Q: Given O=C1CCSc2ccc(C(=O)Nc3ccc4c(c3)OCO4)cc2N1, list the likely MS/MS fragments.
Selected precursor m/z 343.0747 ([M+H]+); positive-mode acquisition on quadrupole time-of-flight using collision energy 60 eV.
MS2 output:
Abundant (30-100%): 117.058 [C8H7N+] 122.006 [C6H4NS+] 122.990 124.022 [C6H6NS+] 136.022 [C7H6NS+] 151.022 [C8H7OS+] 152.018 [C7H6NOS+] 206.028 [C10H8NO2S+].
Collision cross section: 185.2
